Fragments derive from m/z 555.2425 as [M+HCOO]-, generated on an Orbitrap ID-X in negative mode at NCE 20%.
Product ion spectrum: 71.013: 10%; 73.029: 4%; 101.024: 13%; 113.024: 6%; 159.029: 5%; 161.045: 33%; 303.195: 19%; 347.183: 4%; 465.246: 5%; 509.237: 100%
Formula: C26H38O10
Fragment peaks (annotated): 509.237 C26H37O10-, 303.195 C19H27O3-, 161.045 C6H9O5-
Diagnostic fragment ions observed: 113.024 = hexuronic-acid or hexose ring fragment
Proposed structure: C=C1CCC2C(C)(CO)C(OC3OC(CO)C(O)C(O)C3O)CCC2(C)C1C(=O)CC1=CCOC1=O
